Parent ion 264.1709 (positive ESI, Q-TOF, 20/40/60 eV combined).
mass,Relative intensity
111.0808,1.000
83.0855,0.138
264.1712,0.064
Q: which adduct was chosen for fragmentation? [M+H]+. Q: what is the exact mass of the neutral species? 263.1634. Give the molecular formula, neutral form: C14H21N3O2. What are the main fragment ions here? 111.0808 C7H11O+, 83.0855 C6H11+. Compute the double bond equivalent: 6. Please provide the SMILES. CCCC1(C(=O)N(C)Cc2noc(C3CC3)n2)CC1. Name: N-[(5-cyclopropyl-1,2,4-oxadiazol-3-yl)methyl]-N-methyl-1-propylcyclopropane-1-carboxamide.
